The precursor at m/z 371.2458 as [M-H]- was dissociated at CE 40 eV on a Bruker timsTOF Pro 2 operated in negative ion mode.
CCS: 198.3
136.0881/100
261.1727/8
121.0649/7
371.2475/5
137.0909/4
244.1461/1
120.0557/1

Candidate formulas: C21H32N4O2 (+1.5 ppm), C20H37ClN2O2 (-3.4 ppm), C19H31F3N4 (+8.0 ppm), C18H33F5N2 (-8.9 ppm), C26H32N2 (-9.3 ppm); 25 CHNOPSFCl formulas within 10 ppm
Which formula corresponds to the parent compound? C21H32N4O2
SMILES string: CC(C)c1ncc(NC(=O)C2CCC(NC(=O)CC3CCCC3)CC2)cn1
